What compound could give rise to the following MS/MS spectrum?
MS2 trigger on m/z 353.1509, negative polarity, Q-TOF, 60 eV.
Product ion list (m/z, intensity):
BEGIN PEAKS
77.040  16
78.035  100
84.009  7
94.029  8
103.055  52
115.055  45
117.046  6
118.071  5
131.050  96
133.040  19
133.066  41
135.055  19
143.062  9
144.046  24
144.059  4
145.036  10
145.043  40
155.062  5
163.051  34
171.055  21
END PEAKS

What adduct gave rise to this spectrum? [M-H]-. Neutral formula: C20H22N2O4. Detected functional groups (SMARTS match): carboxylic acid; amide; benzene ring; pyridine; pyrrolidine. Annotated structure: O=C(O)c1ccc(C(=O)N2CCC(OCCCc3ccccc3)C2)cn1.
